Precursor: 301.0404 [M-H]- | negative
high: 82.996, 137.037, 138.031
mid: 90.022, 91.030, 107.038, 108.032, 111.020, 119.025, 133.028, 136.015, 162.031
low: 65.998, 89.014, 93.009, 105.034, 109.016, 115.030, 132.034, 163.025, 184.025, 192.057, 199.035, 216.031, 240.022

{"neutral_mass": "302.0474", "formula": "C13H10N4O3S", "fragments": "138.031 C5H4N3O2-; 137.037 C6H5N2O2-; 82.996 C4H3S-", "smiles": "O=[N+]([O-])c1ccc(NCc2coc(-c3cccs3)n2)nc1", "instrument": "Bruker timsTOF Pro 2", "collision_energy": "60 eV", "ccs": "172.0"}
